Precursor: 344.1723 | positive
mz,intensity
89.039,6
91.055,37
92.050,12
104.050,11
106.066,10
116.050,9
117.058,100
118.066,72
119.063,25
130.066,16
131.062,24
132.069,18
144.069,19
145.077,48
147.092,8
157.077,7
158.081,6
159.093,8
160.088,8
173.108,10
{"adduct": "[M+H]+", "neutral_mass": "343.1644", "candidate_formulas": "C17H21N5O3 (+1.7 ppm), C14H25ClF3N3O (+3.5 ppm), C11H26ClN5O5 (+8.1 ppm); 41 CHNOPSFCl formulas within 10 ppm", "formula": "C17H21N5O3", "fragments": "145.077 C9H9N2+; 118.066 C8H8N+; 117.058 C8H7N+", "smiles": "COCc1noc(CNC2CC(=O)N(C3CC3)C2c2cccnc2)n1", "instrument": "Bruker timsTOF Pro 2", "collision_energy": "60 eV", "ccs": "177.7"}
